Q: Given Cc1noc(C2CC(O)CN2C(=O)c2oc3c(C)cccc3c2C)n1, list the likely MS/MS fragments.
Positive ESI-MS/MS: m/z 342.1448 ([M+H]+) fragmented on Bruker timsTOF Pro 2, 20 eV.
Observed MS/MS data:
68.0498(3%) "C4H6N+"
83.0244(2%) "C3H3N2O+"
173.0605(100%) "C11H9O2+"
196.0721(11%) "C8H10N3O3+"
258.1127(29%) "C15H16NO3+"
342.1450(18%) "C18H20N3O4+"
CCS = 180.4
